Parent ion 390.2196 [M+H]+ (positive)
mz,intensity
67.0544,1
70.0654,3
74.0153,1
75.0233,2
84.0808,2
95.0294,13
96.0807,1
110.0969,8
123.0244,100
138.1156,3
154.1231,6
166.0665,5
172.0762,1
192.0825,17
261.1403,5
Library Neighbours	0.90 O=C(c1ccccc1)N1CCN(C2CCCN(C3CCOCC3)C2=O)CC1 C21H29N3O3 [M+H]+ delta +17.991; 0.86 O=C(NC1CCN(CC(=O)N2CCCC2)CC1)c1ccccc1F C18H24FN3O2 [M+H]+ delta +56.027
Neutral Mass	389.2115
Candidate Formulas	C21H28FN3O3 (+2.2 ppm), C16H28F5N3O2 (+5.5 ppm), C16H26F3N7O (-7.1 ppm); 63 CHNOPSFCl formulas within 10 ppm
Formula	C21H28FN3O3
Fragments	261.1403 C15H18FN2O+; 192.0825 C11H11FNO+; 166.0665 C9H9FNO+; 154.1231 C9H16NO+; 123.0244 C7H4FO+; 110.0969 C7H12N+; 95.0294 C6H4F+
Smiles	O=C(c1ccccc1F)N1CCN(C2CCCN(C3CCOCC3)C2=O)CC1
Instrument	Bruker timsTOF Pro 2
Collision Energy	60 eV
Ccs	199.6
